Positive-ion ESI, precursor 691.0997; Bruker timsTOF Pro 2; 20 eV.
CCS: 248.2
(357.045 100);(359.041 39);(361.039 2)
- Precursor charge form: [2M+Na]+
- Calc. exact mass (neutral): 334.0554
- what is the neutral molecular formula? C13H16ClFN2O3S
